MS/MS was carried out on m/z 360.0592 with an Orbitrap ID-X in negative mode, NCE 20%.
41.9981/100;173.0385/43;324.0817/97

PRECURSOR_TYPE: [M+Cl]-
Formulas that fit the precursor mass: C14H16FN3O3S (+0.5 ppm), C17H12F5N (+2.5 ppm), C12H21FNO4PS (-4.6 ppm); 33 CHNOPSFCl formulas within 5 ppm
Formula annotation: C14H16FN3O3S
Substructures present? amide; thioether; benzene ring; aryl fluoride
Which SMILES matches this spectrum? CCOCCSc1nnc(CNC(=O)c2ccc(F)cc2)o1
